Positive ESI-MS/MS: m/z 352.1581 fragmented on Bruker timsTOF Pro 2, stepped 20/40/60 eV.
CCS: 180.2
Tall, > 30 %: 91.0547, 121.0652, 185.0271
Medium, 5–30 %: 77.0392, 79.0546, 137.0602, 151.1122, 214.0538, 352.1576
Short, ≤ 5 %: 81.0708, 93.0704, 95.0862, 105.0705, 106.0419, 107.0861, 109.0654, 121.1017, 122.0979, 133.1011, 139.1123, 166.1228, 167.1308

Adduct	[M+H]+
Neutral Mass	351.1504
Diagnostic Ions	77.0392 = phenyl
Formula	C18H25NO4S
Rdbe	7
Name	1-cyclopropyl-2-(4-methoxy-2-methylbenzenesulfonyl)-7-oxa-2-azaspiro[3.5]nonane
Smiles	COc1ccc(S(=O)(=O)N2CC3(CCOCC3)C2C2CC2)c(C)c1
